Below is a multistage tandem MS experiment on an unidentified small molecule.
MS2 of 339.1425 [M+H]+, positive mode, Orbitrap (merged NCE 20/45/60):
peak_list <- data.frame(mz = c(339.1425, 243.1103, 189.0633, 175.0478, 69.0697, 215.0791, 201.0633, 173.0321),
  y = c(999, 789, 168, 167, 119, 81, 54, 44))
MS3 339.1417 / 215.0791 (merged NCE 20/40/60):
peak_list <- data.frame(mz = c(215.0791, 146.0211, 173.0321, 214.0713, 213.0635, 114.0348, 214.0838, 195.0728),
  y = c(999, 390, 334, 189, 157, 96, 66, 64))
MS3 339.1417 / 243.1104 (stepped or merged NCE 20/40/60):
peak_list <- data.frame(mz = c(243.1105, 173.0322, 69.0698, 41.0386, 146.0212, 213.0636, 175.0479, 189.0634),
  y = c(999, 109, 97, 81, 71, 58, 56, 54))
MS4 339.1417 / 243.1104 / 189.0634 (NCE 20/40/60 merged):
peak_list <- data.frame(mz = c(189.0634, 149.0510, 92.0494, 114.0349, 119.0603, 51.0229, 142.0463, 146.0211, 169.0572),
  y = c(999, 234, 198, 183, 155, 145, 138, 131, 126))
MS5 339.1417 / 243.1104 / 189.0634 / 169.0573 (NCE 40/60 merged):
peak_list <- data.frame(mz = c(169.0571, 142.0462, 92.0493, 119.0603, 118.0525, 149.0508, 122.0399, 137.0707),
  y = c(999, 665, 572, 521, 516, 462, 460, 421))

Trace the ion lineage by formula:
C16H18F3N4O+, minus C6H8N2O gives C10H10F3N2+
C16H18F3N4O+, minus C4H4N2O gives C12H14F3N2+, minus C4H6 gives C8H8F3N2+, minus FH gives C8H7F2N2+
Q: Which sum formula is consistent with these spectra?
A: C16H17F3N4O
Q: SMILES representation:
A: FC(F)(F)c1cc(N2CCC(COc3cnccn3)CC2)ccn1
Q: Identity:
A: 2-({1-[2-(trifluoromethyl)pyridin-4-yl]piperidin-4-yl}methoxy)pyrazine
